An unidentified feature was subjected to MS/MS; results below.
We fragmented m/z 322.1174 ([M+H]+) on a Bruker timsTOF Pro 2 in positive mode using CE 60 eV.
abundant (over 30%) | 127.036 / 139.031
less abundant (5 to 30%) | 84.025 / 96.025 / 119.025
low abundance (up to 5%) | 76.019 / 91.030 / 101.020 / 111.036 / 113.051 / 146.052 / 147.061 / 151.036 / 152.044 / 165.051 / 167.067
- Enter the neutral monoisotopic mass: 321.1089
- Write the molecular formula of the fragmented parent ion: C16H15F3N3O+
- Propose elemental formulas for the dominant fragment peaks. 167.067 C10H9F2+, 139.031 C6H4FN2O+, 127.036 C7H5F2+, 119.025 C6H3N2O+
- Annotate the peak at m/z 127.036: C7H5F2+
- What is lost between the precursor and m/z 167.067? C6H6FN3O
- Suggest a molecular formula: C16H14F3N3O
- Double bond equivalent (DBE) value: 10
- Groups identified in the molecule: urea, benzene ring, pyridine, pyrrolidine, aryl fluoride
- Structure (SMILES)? c1cc(C2CCCN2C(=O)Nc2cncc(F)c2)c(F)cc1F
